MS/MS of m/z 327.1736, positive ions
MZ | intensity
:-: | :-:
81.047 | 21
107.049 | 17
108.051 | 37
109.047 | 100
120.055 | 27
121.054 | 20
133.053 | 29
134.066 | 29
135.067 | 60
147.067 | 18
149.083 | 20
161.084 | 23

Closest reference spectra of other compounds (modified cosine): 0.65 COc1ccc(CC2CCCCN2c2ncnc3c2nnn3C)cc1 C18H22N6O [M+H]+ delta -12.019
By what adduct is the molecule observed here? [M+H]+
Monoisotopic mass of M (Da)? 326.1655
Neutral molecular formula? C17H19FN6
Formula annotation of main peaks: 109.047 C7H6F+
What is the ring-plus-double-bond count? 11
Structure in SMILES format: Cn1nnc2c(N3CCCCC3Cc3ccccc3F)ncnc21
Instrument: Bruker timsTOF Pro 2
Energy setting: 60 eV
Collision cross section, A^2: 170.2
